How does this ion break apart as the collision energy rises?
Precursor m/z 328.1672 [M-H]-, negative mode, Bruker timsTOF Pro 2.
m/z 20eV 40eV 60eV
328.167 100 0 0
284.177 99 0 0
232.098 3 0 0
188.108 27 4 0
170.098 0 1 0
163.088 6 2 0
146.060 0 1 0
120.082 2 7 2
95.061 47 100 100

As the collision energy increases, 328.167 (C18H22N3O3-) gives way to 95.061 (C5H7N2-) as the dominant ion.
1. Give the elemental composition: C18H23N3O3
2. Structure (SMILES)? Cc1cc(C)n(C(C)CC(=O)Nc2cc(C(=O)O)c(C)cc2C)n1
